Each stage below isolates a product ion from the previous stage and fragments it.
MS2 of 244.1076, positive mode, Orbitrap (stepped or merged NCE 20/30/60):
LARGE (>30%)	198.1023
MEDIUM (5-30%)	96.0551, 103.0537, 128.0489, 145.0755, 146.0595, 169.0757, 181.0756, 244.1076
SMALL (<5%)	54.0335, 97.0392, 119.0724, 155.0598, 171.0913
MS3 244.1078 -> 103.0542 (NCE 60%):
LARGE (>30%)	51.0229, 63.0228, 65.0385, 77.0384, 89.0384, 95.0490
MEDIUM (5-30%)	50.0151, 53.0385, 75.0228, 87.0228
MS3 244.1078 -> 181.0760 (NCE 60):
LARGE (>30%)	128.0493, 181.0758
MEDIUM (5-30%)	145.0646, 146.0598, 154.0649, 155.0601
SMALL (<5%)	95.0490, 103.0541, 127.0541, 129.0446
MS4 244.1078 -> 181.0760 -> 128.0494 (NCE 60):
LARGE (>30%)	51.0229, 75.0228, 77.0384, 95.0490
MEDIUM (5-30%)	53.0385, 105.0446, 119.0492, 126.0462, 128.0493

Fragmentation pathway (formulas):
C13H14N3O2+ -(C5H7N3O2)-> C8H7+
C13H14N3O2+ -(CH5NO2)-> C12H9N2+ -(C3H3N)-> C9H6N+
{"adduct": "[M+H]+", "formula": "C13H13N3O2", "class": "Amino acids, peptides, and analogues", "smiles": "O=C(O)C(Cc1ccccc1)Nc1ncccn1"}
